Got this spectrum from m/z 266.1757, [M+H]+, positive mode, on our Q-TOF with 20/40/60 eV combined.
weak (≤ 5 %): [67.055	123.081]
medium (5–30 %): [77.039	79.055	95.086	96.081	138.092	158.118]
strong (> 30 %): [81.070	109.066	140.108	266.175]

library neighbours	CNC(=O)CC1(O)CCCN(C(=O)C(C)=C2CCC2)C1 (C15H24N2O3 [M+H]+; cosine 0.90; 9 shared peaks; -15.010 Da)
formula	C15H23NO3
smiles	O=C(O)CCC1CCCN(C(=O)C2C3CCCC32)C1
